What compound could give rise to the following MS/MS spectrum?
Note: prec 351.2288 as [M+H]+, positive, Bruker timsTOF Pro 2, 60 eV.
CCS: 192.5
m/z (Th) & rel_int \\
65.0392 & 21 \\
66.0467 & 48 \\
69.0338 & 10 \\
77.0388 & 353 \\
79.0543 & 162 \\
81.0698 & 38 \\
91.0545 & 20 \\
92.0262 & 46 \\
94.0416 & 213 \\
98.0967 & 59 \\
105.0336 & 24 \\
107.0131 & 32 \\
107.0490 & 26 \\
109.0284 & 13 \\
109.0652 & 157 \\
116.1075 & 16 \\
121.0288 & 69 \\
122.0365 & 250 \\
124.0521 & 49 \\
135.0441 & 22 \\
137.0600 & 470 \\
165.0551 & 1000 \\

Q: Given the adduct [M+H]+, what is the neutral mass? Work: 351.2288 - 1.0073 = 350.2215 Da.
At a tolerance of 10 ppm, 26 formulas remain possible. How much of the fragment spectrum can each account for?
C12H30N8O2S +0.8 ppm, 57%
C19H30N2O4 +2.8 ppm, 99%
C17H32F2N2OS +3.4 ppm, 55%
C24H30O2 -8.7 ppm, 65%
C19H30N2O4 explains m/z 165.0551 as C9H9O3+, a fragment for which C24H30O2 has no subformula.
The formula C19H30N2O4 best accounts for the observed fragments, at +2.8 ppm and RDBE 6.
Proposed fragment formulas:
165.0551 C9H9O3+, loss of C10H22N2O
137.0600 C8H9O2+, loss of C11H22N2O2
122.0365 C7H6O2+, loss of C12H25N2O2
121.0288 C7H5O2+, loss of C12H26N2O2
109.0652 C7H9O+, loss of C12H22N2O3
98.0967 C6H12N+, loss of C13H19NO4
94.0416 C6H6O+, loss of C13H25N2O3
79.0543 C6H7+, loss of C13H24N2O4
77.0388 C6H5+, loss of C13H26N2O4; phenyl
Annotation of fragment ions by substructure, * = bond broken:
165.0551 *C(=O)c1ccc(OC)c(OC)c1
137.0600 *c1ccc(OC)c(OC)c1
Structure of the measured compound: N-[2-(2,6-dimethylmorpholin-4-yl)-2-methylpropyl]-3,4-dimethoxybenzamide, C19H30N2O4, O(C)c1cc(C(=O)NCC(C)(C)N2CC(C)OC(C)C2)ccc1OC.
